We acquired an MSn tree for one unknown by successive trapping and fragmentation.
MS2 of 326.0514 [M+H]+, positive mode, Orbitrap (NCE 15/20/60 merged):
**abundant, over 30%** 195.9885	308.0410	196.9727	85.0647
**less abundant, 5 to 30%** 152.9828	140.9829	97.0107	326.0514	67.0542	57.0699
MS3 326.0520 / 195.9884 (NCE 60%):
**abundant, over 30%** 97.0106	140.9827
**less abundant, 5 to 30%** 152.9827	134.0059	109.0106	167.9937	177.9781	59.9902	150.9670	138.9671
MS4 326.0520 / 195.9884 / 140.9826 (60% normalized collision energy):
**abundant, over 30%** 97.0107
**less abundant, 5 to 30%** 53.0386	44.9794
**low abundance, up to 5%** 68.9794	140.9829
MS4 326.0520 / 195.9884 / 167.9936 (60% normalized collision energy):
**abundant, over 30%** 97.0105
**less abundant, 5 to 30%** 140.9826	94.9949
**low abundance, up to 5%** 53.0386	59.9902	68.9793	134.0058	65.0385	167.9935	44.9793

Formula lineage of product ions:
C14H16NO4S2+, minus C6H10O3 gives C8H6NOS2+, minus C2HNO gives C6H5S2+
C14H16NO4S2+, minus C6H10O3 gives C8H6NOS2+, minus CO gives C7H6NS2+
1. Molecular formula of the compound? C14H15NO4S2
2. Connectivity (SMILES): O=C(O)c1sc2ccsc2c1CNC(=O)C1CCCCO1
